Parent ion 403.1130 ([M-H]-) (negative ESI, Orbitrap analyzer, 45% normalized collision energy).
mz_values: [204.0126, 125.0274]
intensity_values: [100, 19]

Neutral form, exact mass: 404.1206
Molecular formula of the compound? C20H21FN2O4S
The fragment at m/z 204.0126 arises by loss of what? C10H14FNO2
Q: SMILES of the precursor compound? COc1ccc(F)cc1S(=O)(=O)N1CC2CC(NC(=O)c3ccccc3)C1C2
